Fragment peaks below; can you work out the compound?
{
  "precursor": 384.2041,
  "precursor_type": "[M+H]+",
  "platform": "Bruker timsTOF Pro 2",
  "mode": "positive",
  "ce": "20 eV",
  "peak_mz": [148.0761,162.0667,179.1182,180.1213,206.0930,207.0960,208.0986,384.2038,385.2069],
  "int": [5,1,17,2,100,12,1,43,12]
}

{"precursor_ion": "C20H26N5O3+", "formula": "C20H25N5O3", "groups": "amide; urea; benzene ring; pyridine; morpholine", "smiles": "CNC(=O)c1ccc(CN(C)C(=O)Nc2cccnc2N2CCOCC2)cc1"}
